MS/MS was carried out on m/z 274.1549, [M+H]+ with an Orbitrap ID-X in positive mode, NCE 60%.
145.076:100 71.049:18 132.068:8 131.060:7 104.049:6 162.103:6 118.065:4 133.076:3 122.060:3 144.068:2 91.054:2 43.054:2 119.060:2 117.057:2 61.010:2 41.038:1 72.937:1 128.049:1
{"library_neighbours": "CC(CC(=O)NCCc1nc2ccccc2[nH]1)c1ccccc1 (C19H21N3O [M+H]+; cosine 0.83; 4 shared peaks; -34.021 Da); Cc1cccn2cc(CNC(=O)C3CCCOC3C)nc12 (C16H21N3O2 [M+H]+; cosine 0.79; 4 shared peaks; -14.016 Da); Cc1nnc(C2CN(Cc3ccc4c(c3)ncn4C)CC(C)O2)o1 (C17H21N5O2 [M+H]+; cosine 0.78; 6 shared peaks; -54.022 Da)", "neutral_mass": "273.1477", "candidate_formulas": "C15H19N3O2 (-0.4 ppm), C10H20ClN7 (+2.8 ppm), C10H22F3N3S (-3.8 ppm), C10H19F4N3O (+4.4 ppm); 8 CHNOPSFCl formulas within 5 ppm", "formula": "C15H19N3O2", "fragments": "162.103 C9H12N3+; 145.076 C9H9N2+; 132.068 C8H8N2+; 131.060 C8H7N2+; 71.049 C4H7O+", "smiles": "O=C(CC1CCCO1)NCCc1c[nH]c2ncccc12"}
